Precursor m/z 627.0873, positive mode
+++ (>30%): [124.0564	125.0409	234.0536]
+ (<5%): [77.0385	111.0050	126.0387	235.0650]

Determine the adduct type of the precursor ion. [2M+H]+. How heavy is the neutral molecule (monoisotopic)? 313.0396. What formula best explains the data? C11H11F4NO3S. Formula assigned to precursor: C22H23F8N2O6S2+. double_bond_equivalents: 5. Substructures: amide; sulfone; benzene ring; trifluoromethyl; aryl fluoride. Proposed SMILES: CS(=O)(=O)Cc1ccc(NC(=O)CC(F)(F)F)cc1F. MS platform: Bruker timsTOF Pro 2. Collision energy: 60 eV. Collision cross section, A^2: 211.5.
